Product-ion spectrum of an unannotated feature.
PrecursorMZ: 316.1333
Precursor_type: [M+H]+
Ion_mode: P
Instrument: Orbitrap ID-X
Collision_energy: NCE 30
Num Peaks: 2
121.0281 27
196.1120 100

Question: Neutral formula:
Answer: C21H17NO2
Question: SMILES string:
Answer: Oc1ccccc1C1=NC(c2ccccc2)C(c2ccccc2)O1
